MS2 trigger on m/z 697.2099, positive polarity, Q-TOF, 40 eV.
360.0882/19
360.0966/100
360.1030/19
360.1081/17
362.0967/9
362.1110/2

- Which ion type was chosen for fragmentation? [2M+Na]+
- From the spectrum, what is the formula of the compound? C15H19N3O4S
- Elemental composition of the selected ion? C30H38N6NaO8S2+
- What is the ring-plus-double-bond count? 8
